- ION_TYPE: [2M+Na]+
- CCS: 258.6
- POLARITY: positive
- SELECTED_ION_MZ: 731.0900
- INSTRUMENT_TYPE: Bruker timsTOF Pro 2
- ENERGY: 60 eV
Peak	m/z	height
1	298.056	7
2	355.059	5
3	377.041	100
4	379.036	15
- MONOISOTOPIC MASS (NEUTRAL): 354.0508
- What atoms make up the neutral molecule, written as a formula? C15H15FN2O3S2
- Which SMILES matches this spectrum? s1c(C(=O)Nc2ccc(F)c(NS(C)(=O)=O)c2)cc2c1CCC2
